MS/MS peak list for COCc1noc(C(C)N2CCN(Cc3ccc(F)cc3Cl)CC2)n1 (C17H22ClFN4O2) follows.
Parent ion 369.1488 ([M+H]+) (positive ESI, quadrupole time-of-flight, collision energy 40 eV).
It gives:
84.0814; 20.6 <C5H10N+> / 97.0769; 3.9 <C5H9N2+> / 111.0924; 3.8 <C6H11N2+> / 112.1003; 14.1 <C6H12N2+> / 143.0068; 100.0 <C7H5ClF+> / 198.0491; 27.4 <C10H10ClFN+> / 212.0647; 3.6 <C11H12ClFN+> / 240.0832; 3.0 / 255.1068; 94.7 <C13H17ClFN2+>
